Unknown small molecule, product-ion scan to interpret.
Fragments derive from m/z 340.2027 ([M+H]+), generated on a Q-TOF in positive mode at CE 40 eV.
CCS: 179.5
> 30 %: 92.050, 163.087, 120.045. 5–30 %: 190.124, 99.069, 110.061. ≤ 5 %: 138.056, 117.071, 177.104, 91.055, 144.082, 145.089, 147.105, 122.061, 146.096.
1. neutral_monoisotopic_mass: 339.1947
2. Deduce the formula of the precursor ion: C20H26N3O2+
3. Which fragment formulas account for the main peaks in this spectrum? 163.087 C9H11N2O+, 120.045 C7H6NO+, 92.050 C6H6N+
4. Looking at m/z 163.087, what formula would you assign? C9H11N2O+
5. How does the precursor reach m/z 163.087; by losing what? C11H15NO
6. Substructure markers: 91.055 = benzyl/tropylium
7. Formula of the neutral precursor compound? C20H25N3O2
8. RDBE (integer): 10
9. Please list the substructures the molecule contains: amide; tertiary amine; benzene ring; pyridine; morpholine
10. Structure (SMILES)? Cc1cccc(C(=O)N(C)CC2OCCN(C)C2c2ccccc2)n1
